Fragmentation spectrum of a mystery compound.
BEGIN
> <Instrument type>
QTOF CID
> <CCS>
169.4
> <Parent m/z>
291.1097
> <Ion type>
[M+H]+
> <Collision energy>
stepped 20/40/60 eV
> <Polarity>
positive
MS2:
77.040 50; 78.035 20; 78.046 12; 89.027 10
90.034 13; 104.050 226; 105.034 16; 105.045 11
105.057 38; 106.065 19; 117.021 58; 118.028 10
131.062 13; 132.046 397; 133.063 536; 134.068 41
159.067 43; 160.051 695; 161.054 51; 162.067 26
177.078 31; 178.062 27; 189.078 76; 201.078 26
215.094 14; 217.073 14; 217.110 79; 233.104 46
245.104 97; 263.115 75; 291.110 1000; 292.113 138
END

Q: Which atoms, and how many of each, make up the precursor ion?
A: C13H15N4O4+
Q: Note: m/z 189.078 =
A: C9H9N4O+
Q: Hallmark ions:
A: 77.040 = phenyl
Q: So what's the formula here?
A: C13H14N4O4
Q: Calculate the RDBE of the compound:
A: 9
Q: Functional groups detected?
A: carboxylic acid; amide; benzene ring
Q: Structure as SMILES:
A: Cn1nnc2cc(C(=O)NC3CCOC3C(=O)O)ccc21
